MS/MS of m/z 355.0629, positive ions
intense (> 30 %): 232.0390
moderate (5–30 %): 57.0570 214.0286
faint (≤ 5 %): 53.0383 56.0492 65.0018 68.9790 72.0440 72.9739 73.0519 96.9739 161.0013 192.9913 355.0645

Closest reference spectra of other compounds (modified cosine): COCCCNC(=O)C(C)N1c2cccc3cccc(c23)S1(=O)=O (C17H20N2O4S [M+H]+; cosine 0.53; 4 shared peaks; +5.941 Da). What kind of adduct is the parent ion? [M+H]+. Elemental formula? C14H15ClN4O3S. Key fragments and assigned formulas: 214.0286 C7H8N3O3S+; 57.0570 C3H7N+; 56.0492 C3H6N+. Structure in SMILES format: Cc1ccc(Cl)cc1NC(=O)c1cc2n(n1)CCN(C)S2(=O)=O. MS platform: Orbitrap ID-X. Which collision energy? stepped or merged NCE 20/30/60.
